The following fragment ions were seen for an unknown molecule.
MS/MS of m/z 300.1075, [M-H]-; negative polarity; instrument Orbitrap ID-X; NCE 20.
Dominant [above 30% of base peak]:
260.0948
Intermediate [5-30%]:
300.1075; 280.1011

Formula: C12H14F3N5O
Smiles: n1(C)nc(C)c(-c2cc(C(=O)NCC(F)(F)F)[nH]n2)c1C
